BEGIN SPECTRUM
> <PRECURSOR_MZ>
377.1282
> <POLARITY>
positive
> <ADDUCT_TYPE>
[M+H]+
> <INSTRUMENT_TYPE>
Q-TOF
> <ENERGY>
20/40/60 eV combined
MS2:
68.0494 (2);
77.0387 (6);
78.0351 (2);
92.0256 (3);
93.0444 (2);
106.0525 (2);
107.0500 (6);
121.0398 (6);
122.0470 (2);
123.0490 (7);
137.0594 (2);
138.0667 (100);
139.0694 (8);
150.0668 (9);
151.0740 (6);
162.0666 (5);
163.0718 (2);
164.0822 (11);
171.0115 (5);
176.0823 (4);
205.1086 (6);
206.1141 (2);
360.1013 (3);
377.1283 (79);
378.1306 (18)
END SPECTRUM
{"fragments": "205.1086 C10H13N4O+; 164.0822 C8H10N3O+; 150.0668 C7H8N3O+; 138.0667 C6H8N3O+; 121.0398 C6H5N2O+", "diagnostic_ions": "77.0387 = phenyl", "formula": "C17H20N4O4S", "name": "2-[4-(4-methoxybenzenesulfonyl)piperazin-1-yl]pyridine-4-carboxamide", "smiles": "COc1ccc(S(=O)(=O)N2CCN(c3cc(C(N)=O)ccn3)CC2)cc1"}
